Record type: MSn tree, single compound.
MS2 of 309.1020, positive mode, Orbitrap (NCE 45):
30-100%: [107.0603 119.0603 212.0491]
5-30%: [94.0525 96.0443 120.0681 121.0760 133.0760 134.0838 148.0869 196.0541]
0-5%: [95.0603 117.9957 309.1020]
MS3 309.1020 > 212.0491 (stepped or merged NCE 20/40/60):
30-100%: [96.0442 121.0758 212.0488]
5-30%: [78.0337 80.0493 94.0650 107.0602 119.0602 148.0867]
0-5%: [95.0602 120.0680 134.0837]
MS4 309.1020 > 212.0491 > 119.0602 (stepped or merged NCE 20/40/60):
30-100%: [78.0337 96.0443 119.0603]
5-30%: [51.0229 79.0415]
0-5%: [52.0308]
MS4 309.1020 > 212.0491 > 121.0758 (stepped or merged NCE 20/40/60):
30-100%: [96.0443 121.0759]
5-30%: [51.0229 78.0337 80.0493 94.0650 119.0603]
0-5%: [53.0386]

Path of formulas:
C13H17N4O3S+ -(C5H7NO)-> C8H10N3O2S+ -(CH3NO2S)-> C7H7N2+
C13H17N4O3S+ -(C5H7NO)-> C8H10N3O2S+ -(CHNO2S)-> C7H9N2+
Note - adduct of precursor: [M+H]+. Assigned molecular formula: C13H16N4O3S. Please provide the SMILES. Cc1noc(C)c1S(=O)(=O)NC1CN(c2ccccn2)C1. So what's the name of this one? 3,5-dimethyl-N-[1-(pyridin-2-yl)azetidin-3-yl]-1,2-oxazole-4-sulfonamide.
